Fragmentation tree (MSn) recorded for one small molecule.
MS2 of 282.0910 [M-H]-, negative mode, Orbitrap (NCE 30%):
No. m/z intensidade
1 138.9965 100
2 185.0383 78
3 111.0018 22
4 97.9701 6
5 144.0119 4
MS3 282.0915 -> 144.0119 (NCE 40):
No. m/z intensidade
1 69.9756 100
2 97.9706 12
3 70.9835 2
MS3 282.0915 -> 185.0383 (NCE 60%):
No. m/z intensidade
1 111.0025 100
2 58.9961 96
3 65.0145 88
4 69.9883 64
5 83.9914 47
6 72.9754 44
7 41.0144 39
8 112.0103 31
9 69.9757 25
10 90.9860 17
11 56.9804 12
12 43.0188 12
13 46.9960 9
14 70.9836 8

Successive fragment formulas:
C12H16N3O3S- -(C7H10N2O)-> C5H6NO2S-
C12H16N3O3S- -(C5H7NO)-> C7H9N2O2S-
Which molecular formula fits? C12H17N3O3S. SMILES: CCOC(=O)c1sc(NC(=O)NCC2CC2)nc1C.
